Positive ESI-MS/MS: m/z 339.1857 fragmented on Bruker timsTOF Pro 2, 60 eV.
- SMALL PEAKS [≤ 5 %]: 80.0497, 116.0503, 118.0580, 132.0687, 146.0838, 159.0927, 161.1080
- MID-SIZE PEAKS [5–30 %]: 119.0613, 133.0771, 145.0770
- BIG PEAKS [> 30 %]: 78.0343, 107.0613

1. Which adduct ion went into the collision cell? [M+H]+
2. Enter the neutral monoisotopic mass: 338.1776
3. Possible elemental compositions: C16H26N4O2S (+2.3 ppm), C8H22F4N8O2 (-5.2 ppm), C13H24F2N4O4 (+5.5 ppm), C17H27N2O3P (+7.4 ppm), C13H30N4O2S2 (-7.7 ppm); 36 CHNOPSFCl formulas within 10 ppm
4. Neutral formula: C16H26N4O2S
5. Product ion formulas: 161.1080 C10H13N2+; 159.0927 C10H11N2+; 145.0770 C9H9N2+; 133.0771 C8H9N2+; 119.0613 C7H7N2+; 116.0503 C8H6N+; 107.0613 C6H7N2+; 78.0343 C5H4N+
6. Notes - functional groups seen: sulfonamide, pyridine, piperidine
7. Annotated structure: CN(C1CCN(c2ccccn2)CC1)S(=O)(=O)N1CCCCC1
